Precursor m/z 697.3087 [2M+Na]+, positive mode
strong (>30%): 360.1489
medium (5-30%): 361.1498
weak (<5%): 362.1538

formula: C20H20FN3O
instrument: Bruker timsTOF Pro 2
collision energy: 20/40/60 eV combined
ccs: 272.7
